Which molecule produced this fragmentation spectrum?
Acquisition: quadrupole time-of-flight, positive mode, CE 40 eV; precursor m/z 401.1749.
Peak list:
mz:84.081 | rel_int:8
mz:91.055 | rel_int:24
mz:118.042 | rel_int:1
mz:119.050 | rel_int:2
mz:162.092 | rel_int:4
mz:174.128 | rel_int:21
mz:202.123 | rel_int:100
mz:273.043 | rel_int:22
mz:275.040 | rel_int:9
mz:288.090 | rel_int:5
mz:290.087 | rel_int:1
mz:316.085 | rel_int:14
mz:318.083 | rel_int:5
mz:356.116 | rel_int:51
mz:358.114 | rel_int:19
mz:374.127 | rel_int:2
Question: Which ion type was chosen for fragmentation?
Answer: [M+H]+
Question: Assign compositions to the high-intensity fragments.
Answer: 356.116 C19H19ClN3O2+, 202.123 C13H16NO+, 91.055 C7H7+
Question: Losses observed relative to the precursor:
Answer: C2H7N (dimethylamine or ethylamine) to 356.116
Question: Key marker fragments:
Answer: 91.055 = benzyl/tropylium, 84.081 = tetrahydropyridinium (piperidine type)
Question: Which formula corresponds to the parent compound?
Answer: C21H25ClN4O2
Question: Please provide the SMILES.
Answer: CN(C)C(=O)c1cnc(NCc2ccc(C(=O)N3CCCCC3)cc2)c(Cl)c1
